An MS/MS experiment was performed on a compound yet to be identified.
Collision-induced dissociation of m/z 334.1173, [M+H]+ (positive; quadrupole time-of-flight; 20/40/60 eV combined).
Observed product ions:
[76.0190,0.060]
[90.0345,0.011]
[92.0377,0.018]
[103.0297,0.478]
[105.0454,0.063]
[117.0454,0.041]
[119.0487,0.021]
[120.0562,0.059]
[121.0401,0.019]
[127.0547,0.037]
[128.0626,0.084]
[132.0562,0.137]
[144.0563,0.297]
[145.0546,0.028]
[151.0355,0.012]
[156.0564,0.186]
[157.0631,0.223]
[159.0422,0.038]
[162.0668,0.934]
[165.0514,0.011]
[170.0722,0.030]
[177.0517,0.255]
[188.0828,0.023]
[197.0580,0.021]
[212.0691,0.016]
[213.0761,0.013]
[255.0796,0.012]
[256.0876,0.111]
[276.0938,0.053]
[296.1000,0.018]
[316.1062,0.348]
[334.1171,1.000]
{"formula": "C17H14F3N3O", "smiles": "FC(F)(F)c1cccc(C2CC(O)CN2c2cc(C#N)ccn2)c1"}
